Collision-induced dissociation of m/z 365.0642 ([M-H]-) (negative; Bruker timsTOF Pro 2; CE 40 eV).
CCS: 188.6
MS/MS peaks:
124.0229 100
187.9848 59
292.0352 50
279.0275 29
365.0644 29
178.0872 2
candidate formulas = C16H10N6O5 (+0.6 ppm), C16H18N2O4S2 (+1.9 ppm), C10H16Cl2N8O3 (-2.1 ppm), C11H11ClF4N8 (-4.5 ppm), C8H15Cl2F3N8O (+4.6 ppm); 163 CHNOPSFCl formulas within 10 ppm
formula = C16H18N2O4S2
groups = carboxylic acid; aniline nitrogen; sulfonamide; benzene ring; thiazole
smiles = CC(Cc1ccc(NS(=O)(=O)c2cnc(C3CC3)s2)cc1)C(=O)O
